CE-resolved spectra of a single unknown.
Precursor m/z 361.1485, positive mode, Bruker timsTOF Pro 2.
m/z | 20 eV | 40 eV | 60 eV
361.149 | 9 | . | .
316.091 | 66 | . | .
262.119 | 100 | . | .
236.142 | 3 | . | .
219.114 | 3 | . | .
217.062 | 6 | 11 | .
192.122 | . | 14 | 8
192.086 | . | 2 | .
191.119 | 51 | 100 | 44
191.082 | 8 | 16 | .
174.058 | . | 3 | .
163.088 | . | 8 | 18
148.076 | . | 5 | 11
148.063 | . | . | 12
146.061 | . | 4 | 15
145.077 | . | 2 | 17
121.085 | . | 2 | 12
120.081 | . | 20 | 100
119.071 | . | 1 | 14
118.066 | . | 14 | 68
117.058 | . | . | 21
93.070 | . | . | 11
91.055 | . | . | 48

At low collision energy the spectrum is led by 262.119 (C13H16N3O3+); at high energy, 120.081 (C8H10N+) takes over.
ADDUCT: [M+H]+
FORMULA: C15H19F3N4O3
SMILES: CCNC(=O)c1ccc(C)c(NCC(=O)NC(=O)NCC(F)(F)F)c1
